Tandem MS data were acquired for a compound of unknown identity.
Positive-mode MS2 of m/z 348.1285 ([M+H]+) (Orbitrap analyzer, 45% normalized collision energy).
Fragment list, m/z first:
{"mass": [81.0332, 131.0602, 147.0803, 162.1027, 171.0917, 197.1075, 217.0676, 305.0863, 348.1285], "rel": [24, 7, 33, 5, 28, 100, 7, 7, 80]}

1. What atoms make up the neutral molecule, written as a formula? C19H17N5S
2. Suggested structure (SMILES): c1cnc2nc(C3CCN(c4nc5cnccc5s4)CC3)ccc2c1
